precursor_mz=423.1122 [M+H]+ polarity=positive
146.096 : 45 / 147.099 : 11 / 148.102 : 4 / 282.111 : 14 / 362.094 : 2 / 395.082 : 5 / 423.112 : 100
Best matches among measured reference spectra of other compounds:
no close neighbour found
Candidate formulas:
C21H18N4O4S (+0.1 ppm), C15H24Cl2N6O2S (-2.2 ppm), C23H19ClF4O (-2.7 ppm); 122 CHNOPSFCl formulas within 5 ppm
Give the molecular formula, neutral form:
C21H18N4O4S
Best-matching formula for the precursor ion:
C21H19N4O4S+
Which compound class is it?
Pyridines and derivatives / Bipyridines and oligopyridines
Proposed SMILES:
CCOC(=O)c1cnc2ccc(-c3cncc(NS(=O)(=O)c4ccccc4)c3)cn12
Instrument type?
Orbitrap ID-X
Energy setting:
NCE 20%
